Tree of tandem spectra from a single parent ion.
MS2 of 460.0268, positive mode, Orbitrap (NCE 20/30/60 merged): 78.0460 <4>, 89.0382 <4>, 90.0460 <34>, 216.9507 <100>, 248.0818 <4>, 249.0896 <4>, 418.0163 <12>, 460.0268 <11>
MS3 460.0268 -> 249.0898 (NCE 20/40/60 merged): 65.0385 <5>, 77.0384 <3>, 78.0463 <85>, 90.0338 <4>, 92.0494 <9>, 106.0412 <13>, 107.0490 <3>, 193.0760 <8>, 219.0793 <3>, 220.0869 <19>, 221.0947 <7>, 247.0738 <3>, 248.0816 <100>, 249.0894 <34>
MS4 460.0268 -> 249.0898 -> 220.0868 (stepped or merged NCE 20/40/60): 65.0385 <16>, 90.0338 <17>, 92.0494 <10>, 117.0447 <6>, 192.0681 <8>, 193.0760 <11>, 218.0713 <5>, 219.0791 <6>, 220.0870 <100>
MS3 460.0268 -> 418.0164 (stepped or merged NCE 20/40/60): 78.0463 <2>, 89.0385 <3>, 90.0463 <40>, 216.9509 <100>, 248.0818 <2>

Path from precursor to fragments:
C18H15IN5O2+ -(C2H2O)-> C16H13IN5O+
ADDUCT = [M+H]+
FORMULA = C18H14IN5O2
SMILES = CC(=O)Nc1nonc1-c1nc2ccccc2n1Cc1cccc(I)c1
